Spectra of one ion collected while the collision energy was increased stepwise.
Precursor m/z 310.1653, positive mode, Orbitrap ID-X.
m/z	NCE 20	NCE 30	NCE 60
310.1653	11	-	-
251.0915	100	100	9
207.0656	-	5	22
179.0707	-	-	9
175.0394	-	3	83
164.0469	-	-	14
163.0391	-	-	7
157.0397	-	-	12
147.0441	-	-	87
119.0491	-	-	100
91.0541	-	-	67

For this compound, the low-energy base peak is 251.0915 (C13H15O5+) and the high-energy base peak is 119.0491 (C8H7O+).
- The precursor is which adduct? [M]+
- Identify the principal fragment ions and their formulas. 251.0915 C13H15O5+, 207.0656 C11H11O4+, 175.0394 C10H7O3+, 164.0469 C9H8O3+, 147.0441 C9H7O2+, 119.0491 C8H7O+, 91.0541 C7H7+
- Formula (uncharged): C16H24NO5+
- NP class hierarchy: Shikimates and Phenylpropanoids; Phenylpropanoids (C6-C3); Cinnamic acids and derivatives
- Identify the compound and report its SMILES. COc1cc(C=CC(=O)OCC[N+](C)(C)C)cc(OC)c1O
- What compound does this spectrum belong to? sinapine iodide
- Known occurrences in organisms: Arabidopsis thaliana, Brassica napus, among others
